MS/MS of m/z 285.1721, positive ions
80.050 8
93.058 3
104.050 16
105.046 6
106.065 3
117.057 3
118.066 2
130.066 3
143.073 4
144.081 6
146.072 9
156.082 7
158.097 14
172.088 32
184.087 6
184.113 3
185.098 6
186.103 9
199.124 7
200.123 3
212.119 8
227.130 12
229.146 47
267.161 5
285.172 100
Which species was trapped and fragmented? [M+H]+. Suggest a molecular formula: C16H20N4O. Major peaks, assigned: 229.146 C13H17N4+, 227.130 C13H15N4+, 212.119 C13H14N3+, 186.103 C11H12N3+, 172.088 C10H10N3+, 146.072 C8H8N3+, 104.050 C7H6N+, 80.050 C5H6N+. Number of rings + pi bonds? 9. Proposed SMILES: CCC(=O)N1CCC(c2cc(-c3ccncc3)[nH]n2)CC1. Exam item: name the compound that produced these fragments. 1-{4-[5-(pyridin-4-yl)-1H-pyrazol-3-yl]piperidin-1-yl}propan-1-one. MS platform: Bruker timsTOF Pro 2. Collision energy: 40 eV.
